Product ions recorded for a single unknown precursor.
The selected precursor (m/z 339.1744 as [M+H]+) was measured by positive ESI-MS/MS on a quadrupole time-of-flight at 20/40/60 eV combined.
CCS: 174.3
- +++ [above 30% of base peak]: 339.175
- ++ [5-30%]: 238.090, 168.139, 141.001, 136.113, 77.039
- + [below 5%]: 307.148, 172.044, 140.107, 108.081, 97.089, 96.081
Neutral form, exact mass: 338.1664. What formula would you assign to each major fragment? 238.090 C12H16NO2S+, 172.044 C7H10NO2S+, 168.139 C10H18NO+, 141.001 C6H5O2S+, 140.107 C8H14NO+, 136.113 C9H14N+, 96.081 C6H10N+, 77.039 C6H5+. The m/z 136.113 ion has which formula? C9H14N+. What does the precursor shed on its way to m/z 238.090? C5H11NO. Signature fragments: 77.039 = phenyl. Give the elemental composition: C17H26N2O3S. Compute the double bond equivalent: 6. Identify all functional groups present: methoxy; tertiary amine; sulfonamide; benzene ring; pyrrolidine. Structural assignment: COC1CCN(C2CCCC2N(C)S(=O)(=O)c2ccccc2)C1.
